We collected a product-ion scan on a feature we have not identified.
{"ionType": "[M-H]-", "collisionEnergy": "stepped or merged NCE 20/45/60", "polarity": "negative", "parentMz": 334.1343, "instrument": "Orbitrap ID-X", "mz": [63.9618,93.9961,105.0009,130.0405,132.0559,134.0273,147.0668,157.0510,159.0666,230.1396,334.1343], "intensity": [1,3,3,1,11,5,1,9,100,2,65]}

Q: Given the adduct [M-H]-, what is the neutral mass? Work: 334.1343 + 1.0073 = 335.1416 Da.
With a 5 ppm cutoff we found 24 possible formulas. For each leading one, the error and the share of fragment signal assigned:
C15H21N5O2S -0.1 ppm, 100%
C13H15F2N9 -0.8 ppm, 93%
C15H18F5N3 -1.5 ppm, 89%
C10H16F3N9O -4.2 ppm, 88%
Only C15H21N5O2S explains m/z 105.0009, assigning it to C3H5O2S-; C13H15F2N9 does not.
C15H21N5O2S (-0.1 ppm, RDBE 8) gives the best fit to the product ions.
How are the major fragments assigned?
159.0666 C8H7N4-, loss of C7H13NO2S
157.0510 C8H5N4-, loss of C7H15NO2S
134.0273 C4H8NO2S-, loss of C11H12N4
132.0559 C7H6N3-, loss of C8H14N2O2S
105.0009 C3H5O2S-, loss of C12H15N5
In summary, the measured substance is Cc1cc2ncnc(N3CC(CN(C)S(=O)(=O)C4CC4)C3)c2[nH]1, of composition C15H21N5O2S.
